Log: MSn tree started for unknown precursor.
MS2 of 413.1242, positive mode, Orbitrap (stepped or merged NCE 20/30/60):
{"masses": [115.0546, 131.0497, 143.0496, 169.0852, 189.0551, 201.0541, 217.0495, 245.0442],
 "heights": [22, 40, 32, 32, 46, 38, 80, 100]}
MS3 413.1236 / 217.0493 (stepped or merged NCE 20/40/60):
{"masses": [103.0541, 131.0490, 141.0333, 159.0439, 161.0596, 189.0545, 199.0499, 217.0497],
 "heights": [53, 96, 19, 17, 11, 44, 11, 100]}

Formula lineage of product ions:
C22H21O8+, minus C10H12O4 gives C12H9O4+
Adduct: [M+H]+
Formula: C22H20O8
Smiles: COc1cc(C2c3cc4c(cc3C(=O)C3COC(=O)C32)OCO4)cc(OC)c1OC
Name: Podophyllotoxone
